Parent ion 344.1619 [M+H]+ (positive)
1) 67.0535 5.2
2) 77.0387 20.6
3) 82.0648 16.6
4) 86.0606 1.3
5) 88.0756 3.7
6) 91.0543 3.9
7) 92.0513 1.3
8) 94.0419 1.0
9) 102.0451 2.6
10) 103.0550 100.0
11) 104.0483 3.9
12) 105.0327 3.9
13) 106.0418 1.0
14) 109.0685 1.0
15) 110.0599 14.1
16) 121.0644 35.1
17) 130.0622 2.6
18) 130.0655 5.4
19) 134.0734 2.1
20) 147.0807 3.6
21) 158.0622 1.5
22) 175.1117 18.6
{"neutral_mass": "343.1532", "formula": "C18H21N3O4", "fragments": "130.0655 C9H8N+, 110.0599 C6H8NO+, 88.0756 C4H10NO+, 82.0648 C5H8N+, 77.0387 C6H5+", "diagnostic_ions": "77.0387 = phenyl", "groups": "amide; lactam; methoxy; benzene ring", "smiles": "COCCN1CC(C(=O)NCc2coc(-c3ccccc3)n2)CC1=O", "instrument": "Bruker timsTOF Pro 2", "collision_energy": "60 eV", "ccs": "180.4"}
